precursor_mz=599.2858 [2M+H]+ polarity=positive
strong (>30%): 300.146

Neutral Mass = 299.1382
Formula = C15H17N5O2
Fragments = 300.146 C15H18N5O2+
Rdbe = 10
Instrument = Bruker timsTOF Pro 2
Collision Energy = 20 eV
Ccs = 231.0
